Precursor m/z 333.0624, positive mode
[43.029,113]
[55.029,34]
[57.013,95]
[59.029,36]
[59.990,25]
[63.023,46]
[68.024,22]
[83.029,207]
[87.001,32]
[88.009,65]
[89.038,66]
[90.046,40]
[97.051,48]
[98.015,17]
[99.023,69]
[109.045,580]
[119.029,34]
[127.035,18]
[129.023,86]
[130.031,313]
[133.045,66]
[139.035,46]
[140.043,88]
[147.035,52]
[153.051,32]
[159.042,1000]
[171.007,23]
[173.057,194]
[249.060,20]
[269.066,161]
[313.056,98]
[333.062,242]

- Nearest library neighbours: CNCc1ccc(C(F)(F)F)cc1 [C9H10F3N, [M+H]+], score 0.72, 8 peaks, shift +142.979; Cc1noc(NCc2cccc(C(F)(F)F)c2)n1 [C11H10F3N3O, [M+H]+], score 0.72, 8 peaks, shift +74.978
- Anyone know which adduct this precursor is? [M+H]+
- Mass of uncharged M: 332.0555
- Formula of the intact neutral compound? C12H11F3N4O2S
- Molecular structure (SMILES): COC(=O)Nc1nc(SCc2cccc(C(F)(F)F)c2)n[nH]1
- Which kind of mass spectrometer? Orbitrap ID-X, MSn scans merged into one pseudo-MS2
- Energy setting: NCE 20/30/40/60 merged
